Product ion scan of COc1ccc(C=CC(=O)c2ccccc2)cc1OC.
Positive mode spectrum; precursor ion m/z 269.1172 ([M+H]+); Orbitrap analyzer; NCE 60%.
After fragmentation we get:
| m/z | rel. int. | ion |
|---|---|---|
| 53.0383 | 6 |  |
| 77.0382 | 11 | C6H5+ |
| 79.0538 | 5 | C6H7+ |
| 91.0539 | 12 | C7H7+ |
| 95.0488 | 65 | C6H7O+ |
| 103.0538 | 21 | C8H7+ |
| 105.0331 | 100 | C7H5O+ |
| 105.0695 | 5 | C8H9+ |
| 119.0488 | 10 | C8H7O+ |
| 120.0566 | 6 | C8H8O+ |
| 131.0488 | 15 | C9H7O+ |
| 132.0565 | 11 | C9H8O+ |
| 133.0280 | 6 |  |
| 147.0438 | 6 | C9H7O2+ |
| 148.0516 | 22 | C9H8O2+ |
| 160.0516 | 4 | C10H8O2+ |
| 163.0751 | 32 | C10H11O2+ |
| 191.0699 | 11 | C11H11O3+ |
| 207.0803 | 5 | C15H11O+ |
